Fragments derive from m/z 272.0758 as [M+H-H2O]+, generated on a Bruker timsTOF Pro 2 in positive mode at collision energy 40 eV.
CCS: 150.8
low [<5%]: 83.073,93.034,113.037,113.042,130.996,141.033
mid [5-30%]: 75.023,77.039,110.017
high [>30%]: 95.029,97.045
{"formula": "C12H16FNO4S", "fragments": "110.017 C6H3FO+, 97.045 C6H6F+, 95.029 C6H4F+, 77.039 C6H5+, 75.023 C6H3+", "smiles": "O=S(=O)(NCC1CCCO1)c1cc(F)ccc1OC"}
